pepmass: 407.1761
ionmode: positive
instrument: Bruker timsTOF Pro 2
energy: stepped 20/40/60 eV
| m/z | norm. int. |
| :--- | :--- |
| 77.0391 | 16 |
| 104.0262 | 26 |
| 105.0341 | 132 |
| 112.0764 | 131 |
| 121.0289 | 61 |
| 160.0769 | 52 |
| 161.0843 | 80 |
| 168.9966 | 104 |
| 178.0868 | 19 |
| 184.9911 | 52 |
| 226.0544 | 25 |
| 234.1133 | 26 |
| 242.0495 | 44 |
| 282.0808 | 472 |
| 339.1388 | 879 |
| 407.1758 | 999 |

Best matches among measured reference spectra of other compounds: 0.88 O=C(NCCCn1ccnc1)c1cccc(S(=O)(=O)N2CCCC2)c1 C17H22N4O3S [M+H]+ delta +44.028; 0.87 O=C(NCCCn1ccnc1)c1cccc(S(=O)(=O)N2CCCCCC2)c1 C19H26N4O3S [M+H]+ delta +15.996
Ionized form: [M+H]+
Based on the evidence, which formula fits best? C19H26N4O4S
Structurally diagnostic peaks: 105.0341 = benzoyl
Suggested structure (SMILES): C1C(C)OC(C)CN1S(=O)(=O)c1cccc(C(=O)NCCCn2ccnc2)c1
